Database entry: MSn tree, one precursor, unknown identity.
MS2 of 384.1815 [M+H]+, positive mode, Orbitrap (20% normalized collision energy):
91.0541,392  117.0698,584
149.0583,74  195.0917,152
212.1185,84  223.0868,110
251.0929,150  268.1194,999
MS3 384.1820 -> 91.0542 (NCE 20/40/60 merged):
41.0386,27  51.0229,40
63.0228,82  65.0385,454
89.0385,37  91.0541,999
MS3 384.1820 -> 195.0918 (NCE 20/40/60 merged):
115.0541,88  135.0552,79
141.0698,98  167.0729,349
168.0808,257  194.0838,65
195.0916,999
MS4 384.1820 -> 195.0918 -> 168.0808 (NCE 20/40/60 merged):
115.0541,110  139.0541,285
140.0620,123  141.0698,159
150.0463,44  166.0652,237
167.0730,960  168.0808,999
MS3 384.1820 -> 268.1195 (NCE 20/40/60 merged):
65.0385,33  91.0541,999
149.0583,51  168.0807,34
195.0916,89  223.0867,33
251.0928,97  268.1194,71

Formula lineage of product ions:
C23H22N5O+ -(C16H15N5O)-> C7H7+
C23H22N5O+ -(C9H8)-> C14H14N5O+
Formula: C23H21N5O
Smiles: O=C(NC1CCc2ccccc21)c1nnn(Cc2ccccc2)c1-n1cccc1
